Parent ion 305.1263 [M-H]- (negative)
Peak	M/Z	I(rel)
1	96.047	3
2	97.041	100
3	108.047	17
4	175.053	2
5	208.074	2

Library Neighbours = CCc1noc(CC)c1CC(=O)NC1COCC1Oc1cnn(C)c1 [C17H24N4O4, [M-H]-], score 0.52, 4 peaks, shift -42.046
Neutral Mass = 306.1328
Formula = C14H18N4O4
Smiles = CCc1nocc1C(=O)NC1COCC1Oc1cnn(C)c1
Instrument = Bruker timsTOF Pro 2
Collision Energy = 40 eV
Ccs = 167.0
